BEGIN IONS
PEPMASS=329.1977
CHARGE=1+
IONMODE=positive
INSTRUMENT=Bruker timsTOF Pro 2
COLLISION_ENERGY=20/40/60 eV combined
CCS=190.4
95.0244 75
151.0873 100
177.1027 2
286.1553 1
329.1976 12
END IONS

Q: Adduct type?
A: [M+H]+
Q: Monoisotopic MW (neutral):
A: 328.1899
Q: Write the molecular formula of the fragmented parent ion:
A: C18H25N4O2+
Q: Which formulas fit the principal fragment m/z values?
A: 151.0873 C8H11N2O+; 95.0244 C4H3N2O+
Q: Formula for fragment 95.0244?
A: C4H3N2O+
Q: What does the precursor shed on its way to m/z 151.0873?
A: C10H14N2O
Q: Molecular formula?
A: C18H24N4O2
Q: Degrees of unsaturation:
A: 9
Q: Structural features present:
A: amide, phenol, aniline nitrogen, benzene ring, piperazine, pyrazole
Q: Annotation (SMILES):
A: CC(C)Cn1cc(C(=O)N2CCN(c3ccc(O)cc3)CC2)cn1
